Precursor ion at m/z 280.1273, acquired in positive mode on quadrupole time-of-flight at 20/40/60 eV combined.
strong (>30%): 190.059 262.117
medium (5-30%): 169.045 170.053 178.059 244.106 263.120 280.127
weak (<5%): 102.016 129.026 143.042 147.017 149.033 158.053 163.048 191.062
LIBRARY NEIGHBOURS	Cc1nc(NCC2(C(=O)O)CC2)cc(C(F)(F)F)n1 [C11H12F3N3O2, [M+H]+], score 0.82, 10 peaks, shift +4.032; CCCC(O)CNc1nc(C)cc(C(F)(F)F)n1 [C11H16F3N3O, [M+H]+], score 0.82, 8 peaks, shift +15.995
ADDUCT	[M+H]+
FORMULA	C11H16F3N3O2
NEUTRAL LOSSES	H2O (water) to 262.117, H4O2 (two waters) to 244.106
SMILES	CN(CC(C)(CO)CO)c1nccc(C(F)(F)F)n1
NAME	2-methyl-2-({methyl[4-(trifluoromethyl)pyrimidin-2-yl]amino}methyl)propane-1,3-diol
